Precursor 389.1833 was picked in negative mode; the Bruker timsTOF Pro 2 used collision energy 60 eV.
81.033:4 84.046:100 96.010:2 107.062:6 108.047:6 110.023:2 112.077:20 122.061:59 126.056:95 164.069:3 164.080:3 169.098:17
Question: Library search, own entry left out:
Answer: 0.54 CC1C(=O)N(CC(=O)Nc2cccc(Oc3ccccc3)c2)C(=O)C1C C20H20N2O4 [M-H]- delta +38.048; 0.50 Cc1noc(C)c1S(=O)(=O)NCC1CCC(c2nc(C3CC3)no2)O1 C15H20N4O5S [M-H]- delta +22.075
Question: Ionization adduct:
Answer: [M-H]-
Question: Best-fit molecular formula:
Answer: C19H26N4O5
Question: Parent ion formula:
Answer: C19H25N4O5-
Question: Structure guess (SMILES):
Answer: Cc1nc(C2CC2)oc1C(=O)NCC1(O)CN(C(=O)C2CCC(=O)N(C)C2)C1
